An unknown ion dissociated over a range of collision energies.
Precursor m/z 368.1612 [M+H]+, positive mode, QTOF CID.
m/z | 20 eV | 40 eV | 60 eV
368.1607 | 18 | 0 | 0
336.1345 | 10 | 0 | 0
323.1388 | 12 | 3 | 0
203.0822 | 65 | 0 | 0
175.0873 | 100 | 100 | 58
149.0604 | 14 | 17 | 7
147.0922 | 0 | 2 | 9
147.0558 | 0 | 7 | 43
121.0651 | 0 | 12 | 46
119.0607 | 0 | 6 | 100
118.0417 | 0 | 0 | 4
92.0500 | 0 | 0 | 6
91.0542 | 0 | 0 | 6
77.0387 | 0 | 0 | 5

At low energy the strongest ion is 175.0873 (C10H11N2O+), but at high energy 119.0607 (C7H7N2+) outgrows it.
Fragments	336.1345 C19H18N3O3+; 203.0822 C11H11N2O2+; 175.0873 C10H11N2O+; 149.0604 C9H9O2+; 147.0558 C8H7N2O+; 121.0651 C8H9O+; 119.0607 C7H7N2+
Formula	C20H21N3O4
Smiles	CCn1c(=O)n(CC(=O)NCc2ccc(C(=O)OC)cc2)c2ccccc21
